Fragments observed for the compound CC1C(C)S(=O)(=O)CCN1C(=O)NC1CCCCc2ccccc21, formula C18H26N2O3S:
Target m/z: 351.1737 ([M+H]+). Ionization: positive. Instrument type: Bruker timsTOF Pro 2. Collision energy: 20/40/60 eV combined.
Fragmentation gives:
Abundant, above 30% of base peak: 145.102 [C11H13+], 164.075 [C6H14NO2S+]
Less abundant, 5-30%: 91.055 [C7H7+], 105.071 [C8H9+], 117.070 [C9H9+], 130.078 [C10H10+], 351.175 [C18H27N2O3S+]
Low abundance, below 5%: 115.055 [C9H7+], 116.062 [C9H8+], 143.086 [C11H11+], 207.080
Collision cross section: 183.4
